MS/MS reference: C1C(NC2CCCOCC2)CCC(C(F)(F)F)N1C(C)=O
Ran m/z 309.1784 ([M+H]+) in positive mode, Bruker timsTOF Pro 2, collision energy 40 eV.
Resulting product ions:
79.0550, 74
81.0709, 273
132.0626, 28
152.0688, 999
181.0953, 22
194.0791, 41
